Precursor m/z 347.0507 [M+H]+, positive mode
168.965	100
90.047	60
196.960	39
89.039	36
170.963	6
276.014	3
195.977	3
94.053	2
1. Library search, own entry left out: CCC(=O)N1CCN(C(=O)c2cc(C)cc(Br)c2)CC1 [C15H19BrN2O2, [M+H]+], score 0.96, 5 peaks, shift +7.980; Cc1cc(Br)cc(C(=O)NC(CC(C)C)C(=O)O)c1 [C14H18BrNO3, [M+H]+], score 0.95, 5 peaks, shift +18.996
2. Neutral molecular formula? C15H15BrN4O
3. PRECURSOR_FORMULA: C15H16BrN4O+
4. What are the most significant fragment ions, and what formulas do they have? 276.014 C12H11BrN3+, 196.960 C8H6BrO+, 168.965 C7H6Br+, 90.047 C7H6+, 89.039 C7H5+
5. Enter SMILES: Cc1cccc(C(=O)Nc2cc(C)n(CCC#N)n2)c1Br
6. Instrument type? Bruker timsTOF Pro 2
7. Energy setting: 60 eV
8. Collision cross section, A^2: 174.1
